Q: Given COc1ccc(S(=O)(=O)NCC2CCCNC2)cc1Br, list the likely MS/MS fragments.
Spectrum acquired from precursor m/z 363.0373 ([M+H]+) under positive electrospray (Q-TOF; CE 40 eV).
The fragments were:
high: 98.0971, 184.9602, 200.9550, 248.9221, 363.0371. mid: 82.0652, 84.0810, 111.0927, 154.9507, 169.9369, 212.9674. low: 81.0705, 96.0820, 97.0872, 177.0714.
